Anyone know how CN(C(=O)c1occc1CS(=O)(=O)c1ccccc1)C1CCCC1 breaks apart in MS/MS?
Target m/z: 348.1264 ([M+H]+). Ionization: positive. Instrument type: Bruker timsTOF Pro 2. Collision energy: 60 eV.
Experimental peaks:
81.034 (8, C5H5O+), 97.011 (3, C5H5S+), 109.029 (100, C6H5O2+), 110.060 (2, C6H8NO+), 125.006 (4, C6H5OS+), 138.056 (17, C7H8NO2+)
